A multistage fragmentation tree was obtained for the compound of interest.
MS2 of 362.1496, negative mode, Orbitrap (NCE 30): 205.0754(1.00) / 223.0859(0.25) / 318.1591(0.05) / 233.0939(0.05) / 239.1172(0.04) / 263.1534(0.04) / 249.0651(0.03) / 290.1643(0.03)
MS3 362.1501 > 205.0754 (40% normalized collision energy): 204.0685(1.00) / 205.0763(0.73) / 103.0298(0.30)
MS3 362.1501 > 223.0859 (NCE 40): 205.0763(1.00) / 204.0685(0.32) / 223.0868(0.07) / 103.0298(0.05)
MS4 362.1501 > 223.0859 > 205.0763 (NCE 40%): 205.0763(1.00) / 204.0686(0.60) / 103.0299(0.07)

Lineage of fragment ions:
C21H20N3O3- -(C7H9NO2)-> C14H11N2O- -(H2O)-> C14H9N2-
ADDUCT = [M-H]-
FORMULA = C21H21N3O3
SMILES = CC(C)CC(NC(=O)c1cc(-c2ccccn2)nc2ccccc12)C(=O)O
